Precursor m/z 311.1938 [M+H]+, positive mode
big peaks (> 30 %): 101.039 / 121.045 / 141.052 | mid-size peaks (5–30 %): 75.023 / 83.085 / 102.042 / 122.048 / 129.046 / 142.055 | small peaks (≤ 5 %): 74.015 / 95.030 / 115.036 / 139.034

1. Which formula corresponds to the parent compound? C17H24F2N2O
2. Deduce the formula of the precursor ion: C17H25F2N2O+
3. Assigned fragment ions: 141.052 C8H7F2+, 121.045 C8H6F+, 101.039 C8H5+
4. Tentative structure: CCN(C(=O)NCCc1c(F)cccc1F)C1CCCCC1
5. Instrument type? Bruker timsTOF Pro 2
6. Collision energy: 60 eV
7. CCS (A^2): 170.3
